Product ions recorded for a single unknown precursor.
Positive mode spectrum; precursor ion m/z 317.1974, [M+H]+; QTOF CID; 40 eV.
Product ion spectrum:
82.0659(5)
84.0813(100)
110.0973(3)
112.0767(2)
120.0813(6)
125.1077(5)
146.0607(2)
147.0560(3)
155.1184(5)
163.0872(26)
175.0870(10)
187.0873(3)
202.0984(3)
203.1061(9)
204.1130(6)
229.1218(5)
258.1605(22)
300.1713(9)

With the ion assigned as [M+H]+, the free molecule has mass 317.1974 - 1.0073 = 316.1901.
Q: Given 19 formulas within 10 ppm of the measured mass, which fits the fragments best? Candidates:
C8H26FN8O2P +0.3 ppm, 78%
C17H24N4O2 +0.6 ppm, 93%
C10H21FN10O +5.5 ppm, 85%
Fragments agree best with C17H24N4O2, which has 8 rings plus double bonds and a +0.6 ppm error.
Proposed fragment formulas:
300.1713 C17H22N3O2+, loss of ammonia (H3N)
258.1605 C15H20N3O+, loss of C2H5NO
204.1130 C11H14N3O+, loss of C6H11NO
175.0870 C10H11N2O+, loss of C7H14N2O
163.0872 C9H11N2O+, loss of C8H14N2O
120.0813 C8H10N+, loss of C9H15N3O2
84.0813 C5H10N+, loss of C12H15N3O2; tetrahydropyridinium (piperidine type)
Bond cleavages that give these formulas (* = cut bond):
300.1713 *C(=O)c1ccc(N2CCN(C3CCCN(C)C3=O)CC2)cc1
204.1130 *N1CCN(c2ccc(C(N)=O)cc2)CC1
Identified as CN1CCCC(N2CCN(c3ccc(C(N)=O)cc3)CC2)C1=O (molecular formula C17H24N4O2).
